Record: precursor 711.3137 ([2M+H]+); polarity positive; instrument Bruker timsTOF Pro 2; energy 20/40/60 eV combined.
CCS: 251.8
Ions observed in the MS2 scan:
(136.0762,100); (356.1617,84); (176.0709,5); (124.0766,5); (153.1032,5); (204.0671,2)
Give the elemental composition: C19H21N3O4. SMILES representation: Cc1cc(C)c(CNC(=O)CN2C(=O)C(C)Oc3ccccc32)c(=O)[nH]1.
